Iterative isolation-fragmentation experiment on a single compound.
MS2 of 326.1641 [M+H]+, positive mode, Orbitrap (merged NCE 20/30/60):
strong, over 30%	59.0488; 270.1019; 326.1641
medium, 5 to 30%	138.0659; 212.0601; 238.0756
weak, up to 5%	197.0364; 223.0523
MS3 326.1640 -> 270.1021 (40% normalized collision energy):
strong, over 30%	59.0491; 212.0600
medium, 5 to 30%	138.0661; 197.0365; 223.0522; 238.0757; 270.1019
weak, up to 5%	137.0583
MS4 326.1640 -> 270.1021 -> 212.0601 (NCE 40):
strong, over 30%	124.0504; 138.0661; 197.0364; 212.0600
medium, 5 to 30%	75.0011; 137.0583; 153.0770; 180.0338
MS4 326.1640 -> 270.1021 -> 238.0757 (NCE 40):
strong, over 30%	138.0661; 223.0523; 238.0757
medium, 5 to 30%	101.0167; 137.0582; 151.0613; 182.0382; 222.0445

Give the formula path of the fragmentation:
C14H24N5O2S+ -(C4H8)-> C10H16N5O2S+ -(C3H6O)-> C7H10N5OS+
C14H24N5O2S+ -(C4H8)-> C10H16N5O2S+ -(CH4O)-> C9H12N5OS+
{"formula": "C14H23N5O2S", "smiles": "CCC(C)Sc1nnc(-c2cn(C)nc2OC)n1CCOC"}
